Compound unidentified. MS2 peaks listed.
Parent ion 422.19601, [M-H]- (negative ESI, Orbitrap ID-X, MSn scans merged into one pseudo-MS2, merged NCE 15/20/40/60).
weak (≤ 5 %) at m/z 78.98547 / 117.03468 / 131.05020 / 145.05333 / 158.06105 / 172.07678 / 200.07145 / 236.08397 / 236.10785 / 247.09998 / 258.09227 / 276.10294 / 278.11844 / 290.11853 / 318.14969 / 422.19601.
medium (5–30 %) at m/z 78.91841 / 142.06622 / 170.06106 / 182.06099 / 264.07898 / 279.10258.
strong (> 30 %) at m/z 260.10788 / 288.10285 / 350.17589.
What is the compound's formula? C25H29NO5
Which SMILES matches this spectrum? COCCCNC(=O)C(C)Oc1cc(C)cc2oc(=O)c(Cc3ccccc3)c(C)c12
Known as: 2-[(3-benzyl-4,7-dimethyl-2-oxo-2H-chromen-5-yl)oxy]-N-(3-methoxypropyl)propanamide
